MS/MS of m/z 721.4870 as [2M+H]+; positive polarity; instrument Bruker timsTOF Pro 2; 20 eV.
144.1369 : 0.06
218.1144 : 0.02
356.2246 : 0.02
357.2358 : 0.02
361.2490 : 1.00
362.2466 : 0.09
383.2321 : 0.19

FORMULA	C21H32N2O3
SMILES	C(C)(C)C(NC(=O)c1ccccc1C)C(=O)NC(C)CCC1CCCO1
